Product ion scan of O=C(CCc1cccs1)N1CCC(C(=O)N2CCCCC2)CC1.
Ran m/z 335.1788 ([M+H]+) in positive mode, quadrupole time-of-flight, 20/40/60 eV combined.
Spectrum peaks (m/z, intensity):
mz|Abundance
335.179|100
112.077|44
84.081|43
197.165|30
86.097|30
97.011|26
250.090|13
222.095|6
168.139|5
98.097|5
317.168|3
69.070|2
CCS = 173.7
